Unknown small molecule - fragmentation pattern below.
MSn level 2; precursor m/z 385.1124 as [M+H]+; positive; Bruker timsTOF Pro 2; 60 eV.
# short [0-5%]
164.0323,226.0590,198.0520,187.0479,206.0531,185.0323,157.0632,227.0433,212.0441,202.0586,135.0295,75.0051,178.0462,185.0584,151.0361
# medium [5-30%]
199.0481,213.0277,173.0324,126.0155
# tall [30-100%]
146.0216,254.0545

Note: [M+H]+ assumed; M = 385.1124 - 1.0073 = 384.1051 Da.
Of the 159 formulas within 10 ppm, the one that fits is C16H15F3N4O4 (+1.5 ppm, RDBE 10).
Fragments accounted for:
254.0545 C11H7F3N3O+, loss of C5H9NO3
226.0590 C10H7F3N3+, loss of C6H9NO4
146.0216 C6H3F3N+, loss of C10H13N3O4
126.0155 C6H2F2N+, loss of C10H14FN3O4
Structural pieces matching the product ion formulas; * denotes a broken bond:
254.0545 *C(=O)c1cnn(-c2ccc(C(F)(F)F)cn2)c1C
226.0590 *c1cnn(-c2ccc(C(F)(F)F)cn2)c1C
146.0216 *c1ccc(C(F)(F)F)cn1
Output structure Cc1c(C(=O)N2CCOC(C(=O)O)C2)cnn1-c1ccc(C(F)(F)F)cn1, formula C16H15F3N4O4.
